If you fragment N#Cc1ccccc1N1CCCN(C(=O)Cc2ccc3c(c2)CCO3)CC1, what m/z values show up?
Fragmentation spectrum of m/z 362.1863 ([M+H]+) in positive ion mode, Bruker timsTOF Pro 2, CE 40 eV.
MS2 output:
mz[105.070] = 0.03
mz[133.065] = 1.00
mz[145.076] = 0.05
mz[159.092] = 0.08
mz[173.108] = 0.02
mz[174.103] = 0.06
mz[185.108] = 0.02
mz[202.134] = 0.30
CCS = 187.3
